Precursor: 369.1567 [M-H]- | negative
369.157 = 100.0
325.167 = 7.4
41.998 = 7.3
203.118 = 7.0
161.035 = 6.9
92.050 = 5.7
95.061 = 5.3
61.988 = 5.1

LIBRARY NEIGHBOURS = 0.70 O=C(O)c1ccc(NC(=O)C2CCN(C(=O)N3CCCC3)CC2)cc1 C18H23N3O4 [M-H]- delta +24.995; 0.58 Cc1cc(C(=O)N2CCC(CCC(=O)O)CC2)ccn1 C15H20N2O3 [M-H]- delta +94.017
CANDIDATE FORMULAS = C11H23F5N4O4 (+0.1 ppm), C19H22N4O4 (-0.3 ppm), C21H29Cl2F (+2.5 ppm); 39 CHNOPSFCl formulas within 5 ppm
FORMULA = C19H22N4O4
SMILES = Cc1cc(C(=O)Nc2ccc(C(=O)N3CCC(C(=O)O)CC3)cc2)nn1C
INSTRUMENT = Orbitrap ID-X
COLLISION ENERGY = stepped or merged NCE 20/45/60
